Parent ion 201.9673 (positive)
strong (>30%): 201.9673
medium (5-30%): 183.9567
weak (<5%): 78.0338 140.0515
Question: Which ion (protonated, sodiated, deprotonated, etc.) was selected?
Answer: [M+H]+
Question: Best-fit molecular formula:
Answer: C5H5BBrNO2
Question: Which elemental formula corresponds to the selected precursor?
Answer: C5H6BBrNO2+
Question: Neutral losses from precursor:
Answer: H2O (water) to 183.9567
Question: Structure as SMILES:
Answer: n1cc(B(O)O)ccc1Br
Question: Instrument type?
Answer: Orbitrap ID-X
Question: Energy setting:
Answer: NCE 20%
